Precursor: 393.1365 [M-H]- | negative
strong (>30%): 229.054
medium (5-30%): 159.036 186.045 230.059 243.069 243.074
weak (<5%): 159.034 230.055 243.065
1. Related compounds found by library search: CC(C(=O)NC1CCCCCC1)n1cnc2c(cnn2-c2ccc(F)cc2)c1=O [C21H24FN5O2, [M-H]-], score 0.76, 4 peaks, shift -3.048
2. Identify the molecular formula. C21H19FN4O3
3. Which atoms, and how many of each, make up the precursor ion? C21H18FN4O3-
4. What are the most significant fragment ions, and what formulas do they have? 243.069 C12H8FN4O-; 229.054 C11H6FN4O-
5. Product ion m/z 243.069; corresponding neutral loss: C9H10O2
6. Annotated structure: O=c1c2cnn(-c3ccc(F)cc3)c2ncn1CC(O)COCc1ccccc1
7. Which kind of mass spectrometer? Bruker timsTOF Pro 2
8. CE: 40 eV
9. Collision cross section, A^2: 190.0
